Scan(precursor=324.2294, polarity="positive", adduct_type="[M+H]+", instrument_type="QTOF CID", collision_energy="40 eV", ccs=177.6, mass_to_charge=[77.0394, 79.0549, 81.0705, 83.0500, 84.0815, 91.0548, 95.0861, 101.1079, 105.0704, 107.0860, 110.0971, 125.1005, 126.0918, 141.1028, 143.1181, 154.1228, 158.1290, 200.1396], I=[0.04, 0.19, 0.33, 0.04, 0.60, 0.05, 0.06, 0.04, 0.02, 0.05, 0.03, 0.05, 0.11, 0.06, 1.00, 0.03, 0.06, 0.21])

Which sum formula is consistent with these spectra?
C17H29N3O3
Proposed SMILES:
CC(=O)NC1CCCN(C(=O)CNC2(C3CC3)CCOCC2)C1
